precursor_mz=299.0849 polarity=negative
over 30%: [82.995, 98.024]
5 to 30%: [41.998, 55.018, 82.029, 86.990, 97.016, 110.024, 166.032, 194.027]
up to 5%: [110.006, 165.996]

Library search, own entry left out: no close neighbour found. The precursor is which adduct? [M-H]-. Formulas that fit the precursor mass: C9H19ClFN4O2P (+1.2 ppm), C16H16N2O2S (-3.6 ppm), C10H21ClN2O4S (+3.7 ppm), C13H18Cl2N4 (+4.4 ppm); 24 CHNOPSFCl formulas within 5 ppm. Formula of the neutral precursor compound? C16H16N2O2S. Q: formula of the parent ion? C16H15N2O2S-. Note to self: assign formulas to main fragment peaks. 194.027 C9H8NO2S-; 166.032 C8H8NOS-; 98.024 C4H4NO2-; 82.995 C4H3S-; 41.998 CNO-. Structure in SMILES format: O=C(NCc1cccs1)C1CC(=O)N(c2ccccc2)C1. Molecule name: 5-oxo-1-phenyl-N-(thiophen-2-ylmethyl)pyrrolidine-3-carboxamide. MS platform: Orbitrap ID-X. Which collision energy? NCE 60%.
